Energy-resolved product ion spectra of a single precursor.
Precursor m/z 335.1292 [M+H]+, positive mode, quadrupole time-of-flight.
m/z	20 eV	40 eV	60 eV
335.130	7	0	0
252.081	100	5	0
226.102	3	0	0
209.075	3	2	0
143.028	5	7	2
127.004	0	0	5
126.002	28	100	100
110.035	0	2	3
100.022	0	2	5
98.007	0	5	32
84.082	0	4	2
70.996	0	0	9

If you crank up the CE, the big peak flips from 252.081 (C11H14N3O2S+) to 126.002 (C5H4NOS+).
Question: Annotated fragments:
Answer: 252.081 C11H14N3O2S+; 126.002 C5H4NOS+; 98.007 C4H4NS+
Question: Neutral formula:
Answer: C14H18N6O2S
Question: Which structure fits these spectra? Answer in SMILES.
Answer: N(C(=O)c1scnc1C)C1CCN(C(=O)Nc2cn[nH]c2)CC1
